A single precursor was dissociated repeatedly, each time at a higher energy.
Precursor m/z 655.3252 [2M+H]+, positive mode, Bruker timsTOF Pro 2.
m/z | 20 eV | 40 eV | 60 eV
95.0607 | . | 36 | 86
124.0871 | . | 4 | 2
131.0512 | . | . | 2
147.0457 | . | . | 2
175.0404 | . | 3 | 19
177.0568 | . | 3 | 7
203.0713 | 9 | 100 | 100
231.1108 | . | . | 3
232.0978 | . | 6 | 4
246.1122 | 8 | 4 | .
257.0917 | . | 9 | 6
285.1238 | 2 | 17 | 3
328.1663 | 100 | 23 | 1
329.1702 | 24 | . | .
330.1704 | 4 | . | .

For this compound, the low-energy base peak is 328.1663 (C18H22N3O3+) and the high-energy base peak is 203.0713 (C12H11O3+).
Exercise: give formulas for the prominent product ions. 328.1663 C18H22N3O3+, 203.0713 C12H11O3+, 175.0404 C10H7O3+, 95.0607 C5H7N2+
Composition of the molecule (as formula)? C18H21N3O3
Write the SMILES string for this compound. CCOc1cccc2c1OCC(C(=O)N(C)Cc1cnn(C)c1)=C2
Identity: 8-ethoxy-N-methyl-N-[(1-methyl-1H-pyrazol-4-yl)methyl]-2H-chromene-3-carboxamide
